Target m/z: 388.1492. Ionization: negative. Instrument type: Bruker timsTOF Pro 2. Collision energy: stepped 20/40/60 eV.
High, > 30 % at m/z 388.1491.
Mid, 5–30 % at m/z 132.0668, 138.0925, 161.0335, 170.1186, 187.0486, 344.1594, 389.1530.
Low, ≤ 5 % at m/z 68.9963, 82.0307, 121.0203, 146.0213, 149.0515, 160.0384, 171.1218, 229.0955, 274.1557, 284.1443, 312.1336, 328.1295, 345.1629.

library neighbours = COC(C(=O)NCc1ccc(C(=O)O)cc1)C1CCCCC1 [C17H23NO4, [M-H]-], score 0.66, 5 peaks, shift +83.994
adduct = [M-H]-
formula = C17H22F3N3O4
smiles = COCCN(CC(=O)O)C(=O)C1CCCN(c2ncccc2C(F)(F)F)C1
name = 2-[N-(2-methoxyethyl)-1-{1-[3-(trifluoromethyl)pyridin-2-yl]piperidin-3-yl}formamido]acetic acid
